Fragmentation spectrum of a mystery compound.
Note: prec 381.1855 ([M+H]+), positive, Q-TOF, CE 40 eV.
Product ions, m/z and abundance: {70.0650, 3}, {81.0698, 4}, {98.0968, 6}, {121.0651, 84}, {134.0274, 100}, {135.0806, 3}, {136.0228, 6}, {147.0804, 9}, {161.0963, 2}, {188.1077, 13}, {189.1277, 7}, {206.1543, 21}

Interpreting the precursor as [M+H]+ gives M = 381.1855 - 1.0073, i.e. 380.1782 Da.
80 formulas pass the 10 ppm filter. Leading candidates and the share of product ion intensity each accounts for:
C19H26ClFN4O +0.8 ppm, 98%
C18H26FN4O2P +1.3 ppm, 98%
C17H22F2N6O2 +2.6 ppm, 98%
C17H25FN6OS -3.2 ppm, 100%
C19H28N2O4S +3.3 ppm, 98%
Fragments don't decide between C19H28N2O4S and C17H25FN6OS here. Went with C19H28N2O4S (+3.3 ppm, RDBE 7).
What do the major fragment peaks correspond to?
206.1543 C13H20NO+, loss of C6H9NO3S
189.1277 C13H17O+, loss of C6H12N2O3S
188.1077 C12H14NO+, loss of C7H15NO3S
147.0804 C10H11O+, loss of C9H18N2O3S
134.0274 C4H8NO2S+, loss of C15H21NO2
121.0651 C8H9O+, loss of C11H20N2O3S
98.0968 C6H12N+, loss of C13H17NO4S
81.0698 C6H9+, loss of C13H20N2O4S
Suggested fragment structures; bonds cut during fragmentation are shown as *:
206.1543 *N1CCCCCC1c1ccc(OC)cc1
189.1277 *CCCCCC(*)c1ccc(OC)cc1
188.1077 *Oc1ccc(C2CCCCCN2*)cc1
147.0804 *CCC(*)c1ccc(OC)cc1
Answer: 2-{3-[2-(4-methoxyphenyl)azepan-1-yl]-3-oxopropyl}-1lambda6,2-thiazolidine-1,1-dione; C19H28N2O4S; COc1ccc(C2CCCCCN2C(=O)CCN2CCCS2(=O)=O)cc1
